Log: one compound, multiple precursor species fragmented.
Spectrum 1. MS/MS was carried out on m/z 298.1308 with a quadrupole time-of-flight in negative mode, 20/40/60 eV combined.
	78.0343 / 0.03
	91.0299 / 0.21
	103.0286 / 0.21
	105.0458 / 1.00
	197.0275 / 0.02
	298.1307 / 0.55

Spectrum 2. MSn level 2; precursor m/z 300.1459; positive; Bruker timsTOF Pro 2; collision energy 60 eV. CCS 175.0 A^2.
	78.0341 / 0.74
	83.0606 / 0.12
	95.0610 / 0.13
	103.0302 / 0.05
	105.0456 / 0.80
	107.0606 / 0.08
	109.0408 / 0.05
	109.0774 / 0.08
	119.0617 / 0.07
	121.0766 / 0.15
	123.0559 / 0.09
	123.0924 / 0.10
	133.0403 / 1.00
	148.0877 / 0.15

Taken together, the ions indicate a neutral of 299.1381 from 298.1308 as [M-H]-; 299.1386 from 300.1459 as [M+H]+.
Molecular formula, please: C15H17N5O2
Annotate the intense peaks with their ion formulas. from the [M-H]- precursor, 105.0458 C6H5N2-; 103.0286 C6H3N2-; 91.0299 C5H3N2-; 78.0343 C5H4N-
Propose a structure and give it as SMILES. Cn1cc(C#N)cc1C(=O)NC1CCOC1c1nccn1C
